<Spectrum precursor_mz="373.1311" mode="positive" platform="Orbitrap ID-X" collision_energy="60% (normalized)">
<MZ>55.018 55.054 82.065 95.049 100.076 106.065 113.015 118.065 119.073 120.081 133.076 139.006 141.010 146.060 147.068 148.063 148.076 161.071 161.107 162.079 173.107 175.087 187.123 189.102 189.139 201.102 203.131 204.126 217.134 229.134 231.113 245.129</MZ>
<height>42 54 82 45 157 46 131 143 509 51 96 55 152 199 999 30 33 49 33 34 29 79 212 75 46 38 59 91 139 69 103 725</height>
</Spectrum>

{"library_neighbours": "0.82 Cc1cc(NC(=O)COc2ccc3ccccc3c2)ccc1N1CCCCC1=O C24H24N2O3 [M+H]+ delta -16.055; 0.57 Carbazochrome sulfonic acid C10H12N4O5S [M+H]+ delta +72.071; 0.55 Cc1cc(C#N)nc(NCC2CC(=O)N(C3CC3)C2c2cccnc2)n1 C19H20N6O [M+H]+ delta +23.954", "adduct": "[M+H]+", "neutral_mass": "372.1241", "candidate_formulas": "C20H21ClN2O3 (-0.7 ppm), C15H18F2N4O5 (-1.9 ppm), C14H22ClN6O2P (+2.1 ppm), C10H21FN6O6S (+2.9 ppm); 55 CHNOPSFCl formulas within 5 ppm", "formula": "C20H21ClN2O3", "precursor_ion": "C20H22ClN2O3+", "rdbe": "11", "smiles": "Cc1ccc(NC(=O)COc2ccc(Cl)cc2)cc1N1CCCCC1=O"}
